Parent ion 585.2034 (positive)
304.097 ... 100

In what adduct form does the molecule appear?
[2M+Na]+
State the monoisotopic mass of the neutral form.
281.1063
Identify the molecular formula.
C14H16FNO4
Total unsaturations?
7
Instrument:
Bruker timsTOF Pro 2
CE:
20/40 eV combined
Collision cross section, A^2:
235.1
